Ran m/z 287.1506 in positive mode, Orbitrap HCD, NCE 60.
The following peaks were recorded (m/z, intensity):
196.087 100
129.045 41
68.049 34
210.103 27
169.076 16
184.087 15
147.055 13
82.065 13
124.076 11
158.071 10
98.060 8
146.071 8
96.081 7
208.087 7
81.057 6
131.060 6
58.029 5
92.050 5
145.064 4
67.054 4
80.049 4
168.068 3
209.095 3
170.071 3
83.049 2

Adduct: [M+H]+
Formula: C15H18N4O2
Smiles: CNC(=O)CC1CN(c2ncc3ccccc3n2)CC1O
